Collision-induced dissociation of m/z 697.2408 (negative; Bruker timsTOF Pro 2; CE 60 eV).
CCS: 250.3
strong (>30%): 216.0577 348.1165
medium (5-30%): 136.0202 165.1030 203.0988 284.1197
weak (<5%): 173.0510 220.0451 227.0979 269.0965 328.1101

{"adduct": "[2M-H]-", "formula": "C17H17F2N3O3", "fragments": "348.1165 C17H16F2N3O3-, 216.0577 C11H7FN3O-", "groups": "carboxylic acid, amide, benzene ring, piperidine, pyrazole, aryl fluoride", "name": "1-[3-(2,4-difluorophenyl)-1-methyl-1H-pyrazole-4-carbonyl]piperidine-4-carboxylic acid", "smiles": "Cn1cc(C(=O)N2CCC(C(=O)O)CC2)c(-c2ccc(F)cc2F)n1"}
